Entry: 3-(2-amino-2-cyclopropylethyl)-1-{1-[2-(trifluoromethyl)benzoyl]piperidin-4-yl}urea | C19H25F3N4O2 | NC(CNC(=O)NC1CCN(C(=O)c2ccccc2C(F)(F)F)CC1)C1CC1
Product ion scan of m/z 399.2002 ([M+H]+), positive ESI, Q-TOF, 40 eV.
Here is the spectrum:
- Big peaks: 84.081,173.022
- Mid-size peaks: 67.055,182.042,236.089,256.095,273.121,279.094,299.100,382.174
- Small peaks: 101.108,127.087,145.027
